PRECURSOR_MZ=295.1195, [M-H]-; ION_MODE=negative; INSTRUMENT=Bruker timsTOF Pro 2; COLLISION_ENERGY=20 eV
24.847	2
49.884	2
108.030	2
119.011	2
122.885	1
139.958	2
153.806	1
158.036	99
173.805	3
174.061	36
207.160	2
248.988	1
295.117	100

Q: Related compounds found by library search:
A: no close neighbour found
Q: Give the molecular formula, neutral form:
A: C16H16N4O2
Q: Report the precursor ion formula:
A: C16H15N4O2-
Q: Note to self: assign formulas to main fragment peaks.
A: 158.036 C8H4N3O-
Q: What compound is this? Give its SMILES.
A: CC(=O)Nc1ccc(-c2noc(C3(C#N)CCCC3)n2)cc1
